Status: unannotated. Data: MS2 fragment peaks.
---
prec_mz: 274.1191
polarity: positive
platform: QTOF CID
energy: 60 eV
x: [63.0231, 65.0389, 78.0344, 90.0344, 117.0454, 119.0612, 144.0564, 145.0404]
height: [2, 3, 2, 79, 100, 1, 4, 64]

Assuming [M+H]+, what neutral mass results? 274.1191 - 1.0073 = 273.1118 Da.
10 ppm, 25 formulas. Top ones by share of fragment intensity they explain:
C14H15N3O3 +1.8 ppm, 100%
C11H16FN3O4 -2.4 ppm, 100%
C12H20NO4P -4.3 ppm, 100%
Parsimony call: C14H15N3O3 (+1.8 ppm, RDBE 9) beats C11H16FN3O4, which covers the fragments equally but needs more heteroatom kinds.
Fragment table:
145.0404 C8H5N2O+, loss of C6H11NO2
144.0564 C8H6N3+, loss of C6H10O3
117.0454 C7H5N2+, loss of C7H11NO3
90.0344 C6H4N+, loss of C8H12N2O3
65.0389 C5H5+, loss of C9H11N3O3
Best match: O=C(NC1(C(=O)O)CCCC1)c1cn2ccccc2n1 [C14H15N3O3]
